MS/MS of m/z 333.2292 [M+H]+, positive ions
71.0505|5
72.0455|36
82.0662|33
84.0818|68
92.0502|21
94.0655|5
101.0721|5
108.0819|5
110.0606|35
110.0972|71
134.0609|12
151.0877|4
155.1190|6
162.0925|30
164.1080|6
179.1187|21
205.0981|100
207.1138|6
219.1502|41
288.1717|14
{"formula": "C18H28N4O2", "fragments": "219.1502 C13H19N2O+; 110.0972 C7H12N+; 84.0818 C5H10N+", "smiles": "CN(C)C(=O)N1CCC(NC2CCCOC2c2ccncc2)CC1", "instrument": "Bruker timsTOF Pro 2", "collision_energy": "40 eV", "ccs": "176.4"}
